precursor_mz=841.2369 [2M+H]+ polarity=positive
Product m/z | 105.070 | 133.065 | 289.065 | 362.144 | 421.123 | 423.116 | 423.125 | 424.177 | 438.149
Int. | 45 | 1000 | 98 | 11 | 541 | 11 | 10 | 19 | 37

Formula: C20H21FN2O5S
Groups: amide; sulfonamide; benzene ring; morpholine; aryl fluoride
Name: N-(3,4-dihydro-2H-1-benzopyran-4-yl)-4-fluoro-3-(morpholine-4-sulfonyl)benzamide
Smiles: O=C(NC1CCOc2ccccc21)c1ccc(F)c(S(=O)(=O)N2CCOCC2)c1
Instrument: Bruker timsTOF Pro 2
Collision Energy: stepped 20/40/60 eV
Ccs: 276.9
